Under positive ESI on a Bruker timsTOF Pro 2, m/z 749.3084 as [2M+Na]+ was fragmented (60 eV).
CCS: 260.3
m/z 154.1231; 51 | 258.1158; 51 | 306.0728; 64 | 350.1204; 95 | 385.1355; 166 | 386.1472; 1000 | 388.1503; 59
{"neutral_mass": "363.1583", "formula": "C21H21N3O3", "fragments": "386.1472 C21H21N3NaO3+", "smiles": "N1(C(=O)C2CC(=O)N(c3ccccc3CC)C2)CC(=O)Nc2ccccc21", "name": "4-[1-(2-ethylphenyl)-5-oxopyrrolidine-3-carbonyl]-1,2,3,4-tetrahydroquinoxalin-2-one"}
